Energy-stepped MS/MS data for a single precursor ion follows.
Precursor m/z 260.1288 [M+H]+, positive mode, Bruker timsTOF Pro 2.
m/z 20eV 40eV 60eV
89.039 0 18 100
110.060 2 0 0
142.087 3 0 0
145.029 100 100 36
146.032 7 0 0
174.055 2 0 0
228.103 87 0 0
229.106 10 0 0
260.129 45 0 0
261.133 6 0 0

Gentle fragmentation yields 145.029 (C9H5O2+) as the main ion, while stronger fragmentation makes 89.039 (C7H5+) the main ion.
Note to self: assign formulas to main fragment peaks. 228.103 C14H14NO2+; 145.029 C9H5O2+; 89.039 C7H5+
Elemental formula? C15H17NO3
What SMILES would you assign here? COC1CCCN(C(=O)c2cc3ccccc3o2)C1
